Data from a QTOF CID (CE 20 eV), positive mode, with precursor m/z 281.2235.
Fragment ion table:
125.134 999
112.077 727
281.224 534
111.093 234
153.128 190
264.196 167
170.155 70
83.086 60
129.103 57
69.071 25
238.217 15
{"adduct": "[M+H]+", "neutral_mass": "280.2151", "precursor_ion": "C16H29N2O2+", "fragments": "125.134 C9H17+, 112.077 C6H10NO+, 111.093 C6H11N2+", "formula": "C16H28N2O2", "rdbe": "4", "groups": "amide", "smiles": "CC1CC(C(=O)NCC2(CC(N)=O)CC2)CC(C)(C)C1"}
